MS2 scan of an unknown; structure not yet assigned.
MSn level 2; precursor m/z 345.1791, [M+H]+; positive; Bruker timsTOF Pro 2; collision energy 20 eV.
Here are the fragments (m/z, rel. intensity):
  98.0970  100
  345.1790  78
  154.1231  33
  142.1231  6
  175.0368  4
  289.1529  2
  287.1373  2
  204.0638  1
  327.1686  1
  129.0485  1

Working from [M+H]+: M = 345.1791 - 1.0073 = 344.1718 Da.
Searched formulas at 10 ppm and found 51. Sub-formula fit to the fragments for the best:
C17H23F3N2O2 +1.9 ppm, 100%
C15H28N4OS2 +4.0 ppm, 100%
C13H30FN2O3PS +5.7 ppm, 100%
C17H29ClN2OS +8.5 ppm, 100%
Tied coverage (C17H23F3N2O2 / C15H28N4OS2). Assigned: C17H23F3N2O2 | +1.9 ppm | RDBE 6
Top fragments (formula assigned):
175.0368 C8H6F3O+, loss of C9H18N2O
154.1231 C9H16NO+, loss of C8H8F3NO
142.1231 C8H16NO+, loss of C9H8F3NO
98.0970 C6H12N+, loss of C11H12F3NO2
Annotation: CCC(=O)N1CCC(NCc2cccc(OC(F)(F)F)c2)C(C)C1, C17H23F3N2O2
